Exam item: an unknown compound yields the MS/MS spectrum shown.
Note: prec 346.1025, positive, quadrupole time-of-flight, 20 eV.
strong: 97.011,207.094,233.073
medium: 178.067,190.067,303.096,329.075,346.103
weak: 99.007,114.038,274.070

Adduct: [M+H]+
Neutral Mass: 345.0947
Precursor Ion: C17H17FN3O2S+
Fragments: 233.073 C12H10FN2O2+, 207.094 C11H12FN2O+, 178.067 C10H9FNO+
Formula: C17H16FN3O2S
Smiles: O=C(NCCc1coc(-c2ccc(F)cc2)n1)NCc1cccs1
Name: 3-{2-[2-(4-fluorophenyl)-1,3-oxazol-4-yl]ethyl}-1-[(thiophen-2-yl)methyl]urea
